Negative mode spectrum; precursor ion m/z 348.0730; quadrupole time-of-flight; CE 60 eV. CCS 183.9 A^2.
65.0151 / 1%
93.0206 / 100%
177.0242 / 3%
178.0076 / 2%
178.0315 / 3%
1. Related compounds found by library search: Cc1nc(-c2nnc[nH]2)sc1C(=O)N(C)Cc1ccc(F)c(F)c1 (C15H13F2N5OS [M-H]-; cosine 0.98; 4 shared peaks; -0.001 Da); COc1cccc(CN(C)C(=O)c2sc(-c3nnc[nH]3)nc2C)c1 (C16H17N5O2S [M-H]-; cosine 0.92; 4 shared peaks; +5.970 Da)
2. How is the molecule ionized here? [M-H]-
3. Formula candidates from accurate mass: C19H18Cl2FN (+0.7 ppm), C8H21FN5O3PS2 (-1.3 ppm), C15H13F2N5OS (-1.8 ppm); 96 CHNOPSFCl formulas within 10 ppm
4. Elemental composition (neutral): C15H13F2N5OS
5. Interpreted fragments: 177.0242 C7H5N4S-
6. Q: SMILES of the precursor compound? Cc1nc(-c2nnc[nH]2)sc1C(=O)N(C)Cc1ccc(F)cc1F
